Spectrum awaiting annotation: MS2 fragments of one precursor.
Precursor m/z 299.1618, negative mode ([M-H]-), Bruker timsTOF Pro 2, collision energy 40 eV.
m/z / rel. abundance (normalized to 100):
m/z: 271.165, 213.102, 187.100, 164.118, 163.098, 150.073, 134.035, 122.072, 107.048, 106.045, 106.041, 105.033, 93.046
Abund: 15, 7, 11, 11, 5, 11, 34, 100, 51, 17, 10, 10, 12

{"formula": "C15H20N6O", "rdbe": "9", "groups": "amide; tertiary amine; piperazine; imidazole; pyrimidine", "smiles": "Cc1cc(C(=O)N2CCN(C)C(c3ncc[nH]3)C2)nc(C)n1"}
